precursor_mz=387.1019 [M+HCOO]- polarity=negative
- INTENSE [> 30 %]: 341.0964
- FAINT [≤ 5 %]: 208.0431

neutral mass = 342.1038
candidate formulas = C18H18N2O3S (-0.3 ppm), C9H18F4N2O7 (-3.8 ppm), C20H19ClO3 (+4.2 ppm); 43 CHNOPSFCl formulas within 5 ppm
formula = C18H18N2O3S
smiles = Cc1ccc(S(=O)(=O)NCc2cncc(-c3ccco3)c2)cc1C
instrument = Orbitrap ID-X
collision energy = NCE 20%
